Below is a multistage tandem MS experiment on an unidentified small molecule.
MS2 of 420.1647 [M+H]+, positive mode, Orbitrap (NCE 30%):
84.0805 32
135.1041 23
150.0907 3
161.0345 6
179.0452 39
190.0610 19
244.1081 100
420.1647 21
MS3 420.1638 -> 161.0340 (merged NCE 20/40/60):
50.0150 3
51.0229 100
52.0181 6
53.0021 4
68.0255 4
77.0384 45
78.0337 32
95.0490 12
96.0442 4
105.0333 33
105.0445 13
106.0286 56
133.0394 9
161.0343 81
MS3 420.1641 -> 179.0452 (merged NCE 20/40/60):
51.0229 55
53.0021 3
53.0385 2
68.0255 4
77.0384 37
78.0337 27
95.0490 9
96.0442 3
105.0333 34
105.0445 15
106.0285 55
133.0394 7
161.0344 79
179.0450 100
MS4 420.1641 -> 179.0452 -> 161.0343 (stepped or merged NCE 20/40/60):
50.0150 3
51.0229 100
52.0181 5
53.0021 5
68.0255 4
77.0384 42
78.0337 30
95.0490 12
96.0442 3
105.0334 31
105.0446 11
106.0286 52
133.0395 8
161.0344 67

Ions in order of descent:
C20H21F3N5O2+ -(C12H16F3N3)-> C8H5N2O2+
FORMULA: C20H20F3N5O2
SMILES: CN(c1ncccc1C(F)(F)F)C1CCCN(C(=O)c2cc(-c3ccco3)[nH]n2)C1
